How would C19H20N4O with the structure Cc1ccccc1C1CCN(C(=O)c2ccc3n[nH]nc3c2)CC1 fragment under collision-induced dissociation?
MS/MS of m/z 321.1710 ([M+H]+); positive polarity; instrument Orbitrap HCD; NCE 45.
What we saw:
strong (>30%): 105.070 [C8H9+] 118.029 131.085 [C10H11+] 146.035 [C7H4N3O+] 159.117 [C12H15+]
medium (5-30%): 84.080 [C5H10N+] 117.070 [C9H9+] 144.093 [C11H12+] 157.101 [C12H13+]
weak (<5%): 56.049 [C3H6N+] 67.054 [C5H7+] 90.034 [C6H4N+] 119.049 119.085 [C9H11+] 129.070 [C10H9+] 145.101 [C11H13+] 174.092 [C11H12NO+] 174.128 [C12H16N+] 176.143 [C12H18N+] 202.123 [C13H16NO+]
